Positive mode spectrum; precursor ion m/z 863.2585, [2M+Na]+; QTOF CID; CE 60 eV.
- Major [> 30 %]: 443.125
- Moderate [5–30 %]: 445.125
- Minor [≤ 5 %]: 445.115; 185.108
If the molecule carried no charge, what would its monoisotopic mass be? 420.1353. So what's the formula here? C23H21ClN4O2. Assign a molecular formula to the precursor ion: C46H42Cl2N8NaO4+. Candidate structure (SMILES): Cc1onc(-c2ccccc2Cl)c1C(=O)NCc1nccn1CCc1ccccc1.
